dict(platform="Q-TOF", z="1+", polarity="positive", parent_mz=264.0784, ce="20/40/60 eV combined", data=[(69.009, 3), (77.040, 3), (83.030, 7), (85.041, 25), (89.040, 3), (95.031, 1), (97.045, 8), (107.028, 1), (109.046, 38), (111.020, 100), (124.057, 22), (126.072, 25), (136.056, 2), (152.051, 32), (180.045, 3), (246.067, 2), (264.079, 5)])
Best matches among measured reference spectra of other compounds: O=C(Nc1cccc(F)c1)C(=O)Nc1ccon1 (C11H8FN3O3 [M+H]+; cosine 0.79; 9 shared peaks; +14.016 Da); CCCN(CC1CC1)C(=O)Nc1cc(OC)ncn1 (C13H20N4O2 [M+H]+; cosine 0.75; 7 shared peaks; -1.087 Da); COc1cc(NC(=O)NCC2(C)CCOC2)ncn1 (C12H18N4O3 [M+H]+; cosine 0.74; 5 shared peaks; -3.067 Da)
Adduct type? [M+H]+
Which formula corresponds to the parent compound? C12H10FN3O3
What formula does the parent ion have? C12H11FN3O3+
Major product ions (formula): 152.051 C8H7FNO+, 126.072 C7H9FN+, 124.057 C7H7FN+, 109.046 C7H6F+, 97.045 C6H6F+, 85.041 C3H5N2O+, 69.009 C2HN2O+
Functional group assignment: amide, benzene ring, aryl fluoride
Inferred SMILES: Cc1cc(F)cc(NC(=O)C(=O)Nc2ccon2)c1
